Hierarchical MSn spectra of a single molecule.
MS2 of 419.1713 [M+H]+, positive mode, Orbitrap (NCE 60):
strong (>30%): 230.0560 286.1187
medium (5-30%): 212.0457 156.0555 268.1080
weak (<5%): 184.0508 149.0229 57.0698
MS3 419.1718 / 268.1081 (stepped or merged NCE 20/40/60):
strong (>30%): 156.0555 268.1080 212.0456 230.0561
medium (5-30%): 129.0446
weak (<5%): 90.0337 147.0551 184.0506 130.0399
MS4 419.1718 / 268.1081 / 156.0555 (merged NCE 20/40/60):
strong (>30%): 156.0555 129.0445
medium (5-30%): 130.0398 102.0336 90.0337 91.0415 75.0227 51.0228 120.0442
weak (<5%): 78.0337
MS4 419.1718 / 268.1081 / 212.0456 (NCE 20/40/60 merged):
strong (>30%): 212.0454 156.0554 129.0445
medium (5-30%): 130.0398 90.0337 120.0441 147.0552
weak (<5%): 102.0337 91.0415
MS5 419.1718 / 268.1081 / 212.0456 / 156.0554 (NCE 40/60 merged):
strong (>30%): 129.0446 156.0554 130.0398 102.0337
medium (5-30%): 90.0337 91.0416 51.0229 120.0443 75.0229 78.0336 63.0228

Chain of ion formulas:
C23H23N4O4+, minus C8H9NO2 gives C15H14N3O2+, minus C6H8O2 gives C9H6N3+
C23H23N4O4+, minus C8H9NO2 gives C15H14N3O2+, minus C4H8 gives C11H6N3O2+, minus C2O2 gives C9H6N3+
Question: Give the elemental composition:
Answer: C23H22N4O4
Question: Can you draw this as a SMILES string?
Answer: CC(C)Cn1c(=O)c2cc(C(=O)Nc3ccc4c(c3)OCCO4)nn2c2ccccc21
Question: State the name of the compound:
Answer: N-(2,3-DIHYDRO-1,4-BENZODIOXIN-6-YL)-5-(2-METHYLPROPYL)-4-OXO-4H,5H-PYRAZOLO[1,5-A]QUINOXALINE-2-CARBOXAMIDE
